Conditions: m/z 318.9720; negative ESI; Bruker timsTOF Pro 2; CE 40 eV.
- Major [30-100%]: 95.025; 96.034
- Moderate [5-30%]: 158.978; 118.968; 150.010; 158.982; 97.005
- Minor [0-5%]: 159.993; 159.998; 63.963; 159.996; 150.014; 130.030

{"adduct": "[M-H]-", "formula": "C11H10Cl2N2O3S", "smiles": "Cc1noc(CS(=O)(=O)Cc2ccc(Cl)cc2Cl)n1"}
